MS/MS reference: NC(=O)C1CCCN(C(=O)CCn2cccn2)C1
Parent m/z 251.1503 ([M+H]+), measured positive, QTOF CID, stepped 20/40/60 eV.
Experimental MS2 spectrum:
TALL (> 30 %): [123.056 [C6H7N2O+] 183.114 [C9H15N2O2+] 166.087 [C9H12NO2+] 112.077 [C6H10NO+]]
MEDIUM (5–30 %): [84.081 [C5H10N+] 124.077 [C7H10NO+] 138.092 [C8H12NO+] 69.045 [C3H5N2+]]
